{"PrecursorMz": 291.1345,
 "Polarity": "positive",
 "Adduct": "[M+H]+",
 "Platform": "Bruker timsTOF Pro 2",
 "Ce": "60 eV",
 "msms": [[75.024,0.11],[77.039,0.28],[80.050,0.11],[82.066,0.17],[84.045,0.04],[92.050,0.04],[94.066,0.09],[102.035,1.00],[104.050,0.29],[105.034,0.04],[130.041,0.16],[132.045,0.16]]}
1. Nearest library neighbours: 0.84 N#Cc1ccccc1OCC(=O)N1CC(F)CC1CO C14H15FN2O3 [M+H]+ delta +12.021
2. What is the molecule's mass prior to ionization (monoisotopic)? 290.1267
3. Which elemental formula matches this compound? C15H18N2O4
4. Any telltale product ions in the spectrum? 77.039 = phenyl
5. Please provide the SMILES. COC1CC(CO)N(C(=O)COc2ccccc2C#N)C1
